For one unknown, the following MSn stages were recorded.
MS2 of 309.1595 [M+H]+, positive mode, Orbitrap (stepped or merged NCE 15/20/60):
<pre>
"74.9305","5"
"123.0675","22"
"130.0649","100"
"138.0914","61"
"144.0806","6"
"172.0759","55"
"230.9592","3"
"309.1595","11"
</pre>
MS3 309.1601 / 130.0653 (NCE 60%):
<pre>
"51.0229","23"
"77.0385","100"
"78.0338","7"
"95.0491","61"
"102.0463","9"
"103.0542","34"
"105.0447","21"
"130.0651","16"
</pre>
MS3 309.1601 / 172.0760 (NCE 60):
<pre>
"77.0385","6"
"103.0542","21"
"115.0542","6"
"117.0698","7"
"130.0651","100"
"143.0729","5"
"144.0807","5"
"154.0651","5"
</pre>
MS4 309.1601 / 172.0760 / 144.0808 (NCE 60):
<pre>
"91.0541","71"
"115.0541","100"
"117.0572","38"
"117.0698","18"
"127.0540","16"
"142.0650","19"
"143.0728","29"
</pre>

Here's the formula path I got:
C19H21N2O2+, minus C10H13NO2 gives C9H8N+
C19H21N2O2+, minus C8H11NO gives C11H10NO+, minus CO gives C10H10N+
formula	C19H20N2O2
smiles	COc1ccc(C)cc1NC(=O)CCc1cccc2[nH]ccc12
name	3-(1H-INDOL-4-YL)-N-(2-METHOXY-5-METHYLPHENYL)PROPANAMIDE
